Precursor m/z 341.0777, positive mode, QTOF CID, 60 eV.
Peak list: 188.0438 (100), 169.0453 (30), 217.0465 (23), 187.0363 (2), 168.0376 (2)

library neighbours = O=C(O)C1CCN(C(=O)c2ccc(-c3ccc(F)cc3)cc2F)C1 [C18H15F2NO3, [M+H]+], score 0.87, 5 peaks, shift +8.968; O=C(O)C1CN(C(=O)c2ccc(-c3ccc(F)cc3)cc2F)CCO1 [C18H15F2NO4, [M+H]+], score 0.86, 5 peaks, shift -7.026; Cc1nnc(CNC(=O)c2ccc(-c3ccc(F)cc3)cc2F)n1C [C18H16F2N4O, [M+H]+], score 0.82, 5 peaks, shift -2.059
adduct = [M+H]+
neutral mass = 340.0693
candidate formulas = C9H20Cl2F2N4OS (+0.4 ppm), C18H8N6O2 (-1.3 ppm), C15H14F2N2O3S (+3.2 ppm); 115 CHNOPSFCl formulas within 10 ppm
formula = C15H14F2N2O3S
fragments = 217.0465 C13H7F2O+; 188.0438 C12H6F2+; 169.0453 C12H6F+
groups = amide, sulfonamide, benzene ring, aryl fluoride
smiles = NS(=O)(=O)CCNC(=O)c1ccc(-c2ccc(F)cc2)cc1F
